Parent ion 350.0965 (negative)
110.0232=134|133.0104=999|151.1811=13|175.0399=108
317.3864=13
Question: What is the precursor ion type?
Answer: [M-H]-
Question: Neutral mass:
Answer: 351.1041
Question: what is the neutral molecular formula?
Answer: C19H17N3O2S
Question: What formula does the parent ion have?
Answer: C19H16N3O2S-
Question: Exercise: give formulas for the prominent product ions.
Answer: 175.0399 C8H5N3O2-; 133.0104 C8H5S-; 110.0232 C5H4NO2-
Question: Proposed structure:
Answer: O=C(NC1CCCN(c2cccnc2)C1=O)c1cc2ccccc2s1
Question: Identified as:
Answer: N-[2-oxo-1-(pyridin-3-yl)piperidin-3-yl]-1-benzothiophene-2-carboxamide
Question: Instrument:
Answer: Bruker timsTOF Pro 2
Question: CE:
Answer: 40 eV
Question: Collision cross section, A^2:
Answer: 197.3
